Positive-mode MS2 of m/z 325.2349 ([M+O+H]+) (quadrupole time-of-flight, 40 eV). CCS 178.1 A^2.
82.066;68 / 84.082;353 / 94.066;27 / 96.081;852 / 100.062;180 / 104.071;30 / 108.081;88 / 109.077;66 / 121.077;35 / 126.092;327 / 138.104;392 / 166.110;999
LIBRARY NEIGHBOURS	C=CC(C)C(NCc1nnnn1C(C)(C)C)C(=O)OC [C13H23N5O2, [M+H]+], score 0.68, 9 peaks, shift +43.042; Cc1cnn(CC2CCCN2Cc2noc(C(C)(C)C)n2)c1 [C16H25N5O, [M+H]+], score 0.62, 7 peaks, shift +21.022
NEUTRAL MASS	308.2325
FORMULA	C15H28N6O
FRAGMENTS	166.110 C7H12N5+; 126.092 C7H12NO+; 109.077 C6H9N2+; 108.081 C7H10N+; 100.062 C2H6N5+; 96.081 C6H10N+; 84.082 C5H10N+; 82.066 C5H8N+
SMILES	n1nnc(CNC2CCCC2N2CCC(O)C2)n1C(C)(C)C
NAME	1-[(1S,2R)-2-{[(1-tert-butyl-1H-1,2,3,4-tetrazol-5-yl)methyl]amino}cyclopentyl]pyrrolidin-3-ol
